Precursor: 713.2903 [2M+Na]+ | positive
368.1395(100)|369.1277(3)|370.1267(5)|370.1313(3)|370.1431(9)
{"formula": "C18H23N3O2S", "instrument": "Bruker timsTOF Pro 2", "collision_energy": "20 eV", "ccs": "257.9"}
